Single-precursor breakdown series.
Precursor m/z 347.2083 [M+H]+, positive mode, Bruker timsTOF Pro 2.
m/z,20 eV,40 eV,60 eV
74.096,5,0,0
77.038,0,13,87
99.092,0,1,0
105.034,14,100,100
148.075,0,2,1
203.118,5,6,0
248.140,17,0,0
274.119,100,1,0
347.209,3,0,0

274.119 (C14H16N3O3+) is most intense at low collision energy but is overtaken by 105.034 (C7H5O+) at high collision energy.
Give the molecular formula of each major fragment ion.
274.119 C14H16N3O3+, 248.140 C13H18N3O2+, 105.034 C7H5O+, 77.038 C6H5+
Top-ranked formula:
C18H26N4O3
Assigned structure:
CC(C)(C)NC(=O)NC(=O)CN1CCN(C(=O)c2ccccc2)CC1
